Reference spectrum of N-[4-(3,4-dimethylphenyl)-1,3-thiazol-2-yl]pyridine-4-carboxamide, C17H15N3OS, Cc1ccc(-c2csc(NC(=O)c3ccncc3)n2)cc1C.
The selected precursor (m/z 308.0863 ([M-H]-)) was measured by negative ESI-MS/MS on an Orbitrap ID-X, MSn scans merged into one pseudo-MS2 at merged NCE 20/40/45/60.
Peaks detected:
41.998[9]
70.983[3]
78.035[17]
103.030[3]
146.036[100]
177.012[2]
201.049[4]
202.057[17]
308.086[50]
